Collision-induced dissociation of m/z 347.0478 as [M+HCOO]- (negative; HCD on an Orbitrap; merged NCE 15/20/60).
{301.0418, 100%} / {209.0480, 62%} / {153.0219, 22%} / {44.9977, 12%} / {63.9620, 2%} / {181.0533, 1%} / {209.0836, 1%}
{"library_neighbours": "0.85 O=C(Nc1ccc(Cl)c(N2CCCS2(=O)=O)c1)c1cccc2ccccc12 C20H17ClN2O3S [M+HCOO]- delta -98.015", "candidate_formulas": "C19H11O2P (-0.2 ppm), C12H15ClN2O3S (+1.3 ppm), C15H8F2N2O3 (-2.3 ppm), C10H14N4O3S2 (-3.8 ppm), C10H20ClO4PS (-4.1 ppm); 37 CHNOPSFCl formulas within 5 ppm", "formula": "C12H15ClN2O3S", "fragments": "301.0418 C12H14ClN2O3S-; 209.0480 C10H10ClN2O-; 153.0219 C7H6ClN2-", "neutral_losses": "CH2O2 (formic acid from the adduct) to 301.0418", "smiles": "O=C(CC)Nc1ccc(Cl)c(N2CCCS2(=O)=O)c1"}
